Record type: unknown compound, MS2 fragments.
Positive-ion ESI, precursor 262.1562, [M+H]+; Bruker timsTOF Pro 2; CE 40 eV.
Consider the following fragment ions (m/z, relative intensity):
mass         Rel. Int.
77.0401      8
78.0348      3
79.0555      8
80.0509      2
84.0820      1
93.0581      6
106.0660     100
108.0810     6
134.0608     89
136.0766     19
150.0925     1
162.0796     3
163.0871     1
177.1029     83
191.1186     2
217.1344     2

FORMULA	C14H19N3O2
RDBE	7
GROUPS	amide, lactam, pyridine, piperazine
SMILES	c1ncc(CC)cc1C(=O)N1CCNC(=O)C1CC
